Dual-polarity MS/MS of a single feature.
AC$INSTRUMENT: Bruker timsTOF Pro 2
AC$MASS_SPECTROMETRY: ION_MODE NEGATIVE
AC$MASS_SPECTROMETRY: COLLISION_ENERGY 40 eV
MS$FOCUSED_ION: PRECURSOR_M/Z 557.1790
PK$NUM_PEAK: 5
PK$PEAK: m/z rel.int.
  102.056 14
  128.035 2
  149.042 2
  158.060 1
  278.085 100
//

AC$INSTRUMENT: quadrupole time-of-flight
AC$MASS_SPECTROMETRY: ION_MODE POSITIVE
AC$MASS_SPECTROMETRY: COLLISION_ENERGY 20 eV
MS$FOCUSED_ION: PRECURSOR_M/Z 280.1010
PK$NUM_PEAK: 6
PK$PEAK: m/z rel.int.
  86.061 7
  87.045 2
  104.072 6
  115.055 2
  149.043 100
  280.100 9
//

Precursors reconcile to 279.0931 from 557.1790 as [2M-H]-, 279.0937 from 280.1010 as [M+H]+.
{"formula": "C14H17NO3S", "fragments": "from the [M+H]+ precursor, 149.043 C9H9S+; 104.072 C4H10NO2+; 86.061 C4H8NO+", "smiles": "O=C(O)CCCNC(=O)C1SCCc2ccccc21"}
